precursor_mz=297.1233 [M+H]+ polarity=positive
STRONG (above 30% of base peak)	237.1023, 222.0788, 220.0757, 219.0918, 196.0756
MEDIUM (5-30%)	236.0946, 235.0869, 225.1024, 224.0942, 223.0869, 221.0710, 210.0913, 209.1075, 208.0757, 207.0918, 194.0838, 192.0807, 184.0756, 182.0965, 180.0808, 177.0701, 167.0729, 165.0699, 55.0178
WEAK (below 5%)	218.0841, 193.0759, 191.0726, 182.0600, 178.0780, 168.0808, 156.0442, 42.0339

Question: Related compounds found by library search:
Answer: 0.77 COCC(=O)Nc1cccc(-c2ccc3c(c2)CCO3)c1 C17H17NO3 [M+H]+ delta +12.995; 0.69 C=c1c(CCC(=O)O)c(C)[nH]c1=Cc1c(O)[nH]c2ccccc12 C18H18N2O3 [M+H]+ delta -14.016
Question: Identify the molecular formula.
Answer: C17H16N2O3
Question: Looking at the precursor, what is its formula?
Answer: C17H17N2O3+
Question: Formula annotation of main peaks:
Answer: 237.1023 C15H13N2O+; 222.0788 C14H10N2O+; 220.0757 C15H10NO+; 219.0918 C15H11N2+; 210.0913 C14H12NO+; 209.1075 C14H13N2+; 192.0807 C14H10N+; 165.0699 C13H9+
Question: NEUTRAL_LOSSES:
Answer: C2H4O2 (acetic acid) to 237.1023
Question: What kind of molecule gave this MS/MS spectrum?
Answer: Organoheterocyclic compounds > Indoles and derivatives > Indolines
Question: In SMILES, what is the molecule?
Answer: Cc1c[nH]c(C=C2C(=O)Nc3ccccc32)c1CCC(=O)O
Question: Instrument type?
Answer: Orbitrap ID-X
Question: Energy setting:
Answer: NCE 60%
